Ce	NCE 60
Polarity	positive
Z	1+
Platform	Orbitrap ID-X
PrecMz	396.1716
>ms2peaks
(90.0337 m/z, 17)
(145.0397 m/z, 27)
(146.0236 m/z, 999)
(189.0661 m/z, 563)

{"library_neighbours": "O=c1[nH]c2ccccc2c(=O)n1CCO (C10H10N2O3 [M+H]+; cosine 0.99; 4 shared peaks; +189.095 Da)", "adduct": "[M+H]+", "formula": "C22H22FN3O3", "fragments": "189.0661 C10H9N2O2+; 146.0236 C8H4NO2+", "class": "Organooxygen compounds / Carbonyl compounds", "smiles": "O=C(c1ccc(F)cc1)C1CCN(CCn2c(=O)[nH]c3ccccc3c2=O)CC1", "name": "Ketanserin"}
